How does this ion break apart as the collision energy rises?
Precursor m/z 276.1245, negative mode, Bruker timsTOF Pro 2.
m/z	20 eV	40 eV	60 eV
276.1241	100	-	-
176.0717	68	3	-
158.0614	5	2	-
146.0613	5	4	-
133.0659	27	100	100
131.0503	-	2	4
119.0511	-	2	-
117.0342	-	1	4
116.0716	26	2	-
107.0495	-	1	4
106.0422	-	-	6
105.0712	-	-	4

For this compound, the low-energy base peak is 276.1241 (C15H18NO4-) and the high-energy base peak is 133.0659 (C9H9O-).
PRECURSOR_TYPE: [M-H]-
Can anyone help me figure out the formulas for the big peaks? 176.0717 C10H10NO2-, 133.0659 C9H9O-, 116.0716 C5H10NO2-
Predicted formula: C15H19NO4
Which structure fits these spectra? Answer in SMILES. c1ccc2c(c1)CC(C(=O)NC(C)C(C)C(=O)O)CO2
Title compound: 3-[(3,4-dihydro-2H-1-benzopyran-3-yl)formamido]-2-methylbutanoic acid
